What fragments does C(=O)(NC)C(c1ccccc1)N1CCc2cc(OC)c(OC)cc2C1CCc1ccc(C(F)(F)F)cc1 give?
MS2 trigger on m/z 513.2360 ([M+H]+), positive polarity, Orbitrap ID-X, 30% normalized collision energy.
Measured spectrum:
# m/e	abundance (%)	Annotation
190.0993	100	C12H14O2+
177.1027	58	C10H13N2O+
365.1612	42
165.0913	37	C10H13O2+
106.0651	31	C7H8N+
120.0808	26	C8H10N+
349.1423	23	C20H20F3O2+
189.0914	20	C12H13O2+
